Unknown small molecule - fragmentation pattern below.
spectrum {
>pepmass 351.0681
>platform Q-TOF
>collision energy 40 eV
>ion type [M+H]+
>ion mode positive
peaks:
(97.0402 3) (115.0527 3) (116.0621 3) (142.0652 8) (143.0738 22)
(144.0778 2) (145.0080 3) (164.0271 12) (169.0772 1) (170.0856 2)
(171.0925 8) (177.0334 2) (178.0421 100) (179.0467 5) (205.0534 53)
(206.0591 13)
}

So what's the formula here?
C15H15ClN4O2S
Give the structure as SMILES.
n12c(cc3ccc(Cl)cc31)CN(S(=O)(=O)c1cnn(C)c1)CC2
Exam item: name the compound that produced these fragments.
4-({7-chloro-1H,2H,3H,4H-pyrazino[1,2-a]indol-2-yl}sulfonyl)-1-methyl-1H-pyrazole
